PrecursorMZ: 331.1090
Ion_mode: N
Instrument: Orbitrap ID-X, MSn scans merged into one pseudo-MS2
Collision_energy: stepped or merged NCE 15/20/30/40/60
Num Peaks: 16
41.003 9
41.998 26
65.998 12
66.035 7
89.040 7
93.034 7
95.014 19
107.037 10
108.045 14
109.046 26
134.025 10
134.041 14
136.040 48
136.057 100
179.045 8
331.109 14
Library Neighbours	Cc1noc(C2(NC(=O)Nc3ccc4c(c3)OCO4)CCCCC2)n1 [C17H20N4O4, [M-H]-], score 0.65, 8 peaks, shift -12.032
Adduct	[M-H]-
Formula	C17H17FN2O4
Fragments	136.057 C8H7FN-, 136.040 C7H6NO2-, 134.041 C8H5FN-, 109.046 C7H6F-, 41.998 CNO-
Diagnostic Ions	41.998 = cyanate
Groups	methoxy; urea; benzene ring; aryl fluoride
Smiles	COC(CNC(=O)Nc1ccc2c(c1)OCO2)c1cccc(F)c1
